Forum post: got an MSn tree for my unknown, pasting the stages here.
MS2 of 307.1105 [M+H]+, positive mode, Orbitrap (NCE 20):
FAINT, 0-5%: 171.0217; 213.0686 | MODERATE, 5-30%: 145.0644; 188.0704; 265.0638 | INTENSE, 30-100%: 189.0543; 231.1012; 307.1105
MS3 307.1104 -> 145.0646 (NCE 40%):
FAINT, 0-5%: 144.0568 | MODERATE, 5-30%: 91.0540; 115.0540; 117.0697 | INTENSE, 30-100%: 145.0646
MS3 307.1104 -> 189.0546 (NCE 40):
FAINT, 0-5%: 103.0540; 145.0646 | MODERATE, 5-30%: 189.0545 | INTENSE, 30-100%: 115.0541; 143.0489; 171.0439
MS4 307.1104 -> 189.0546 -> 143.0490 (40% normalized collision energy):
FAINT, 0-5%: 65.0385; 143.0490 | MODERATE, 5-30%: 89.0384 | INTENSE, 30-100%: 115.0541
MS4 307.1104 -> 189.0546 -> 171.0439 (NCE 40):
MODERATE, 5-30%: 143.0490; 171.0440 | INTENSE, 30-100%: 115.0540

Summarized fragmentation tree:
C15H19N2O3S+ -(C5H10N2O2S)-> C10H9O+
C15H19N2O3S+ -(C4H10N2S)-> C11H9O3+ -(CH2O2)-> C10H7O+
C15H19N2O3S+ -(C4H10N2S)-> C11H9O3+ -(H2O)-> C11H7O2+
{"formula": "C15H18N2O3S", "smiles": "CC(C)OC(=O)C1C2NC(=S)NC1(C)Oc1ccccc12"}
